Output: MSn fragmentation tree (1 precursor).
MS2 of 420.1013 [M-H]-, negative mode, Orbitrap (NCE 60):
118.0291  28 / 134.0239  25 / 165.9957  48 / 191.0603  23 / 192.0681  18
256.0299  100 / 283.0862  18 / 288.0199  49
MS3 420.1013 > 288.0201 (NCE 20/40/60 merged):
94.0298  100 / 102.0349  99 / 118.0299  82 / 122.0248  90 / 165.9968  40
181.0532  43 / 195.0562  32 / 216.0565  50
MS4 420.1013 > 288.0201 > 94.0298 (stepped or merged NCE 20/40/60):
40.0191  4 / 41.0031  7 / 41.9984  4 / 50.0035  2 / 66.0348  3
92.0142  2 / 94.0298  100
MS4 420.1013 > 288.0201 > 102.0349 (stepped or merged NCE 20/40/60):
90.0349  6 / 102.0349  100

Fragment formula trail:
C22H18N3O4S- -(C9H10N)-> C13H8N2O4S- -(C6H4NO4S)-> C7H4N-
Q: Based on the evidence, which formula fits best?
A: C22H19N3O4S
Q: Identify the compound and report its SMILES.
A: CCOc1ccccc1NC(=O)c1cccc(NS(=O)(=O)c2ccc(C#N)cc2)c1
